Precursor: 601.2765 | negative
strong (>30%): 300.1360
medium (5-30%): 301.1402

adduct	[2M-H]-
formula	C16H19N3O3
fragments	300.1360 C16H18N3O3-
instrument	Bruker timsTOF Pro 2
collision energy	20 eV
ccs	249.2
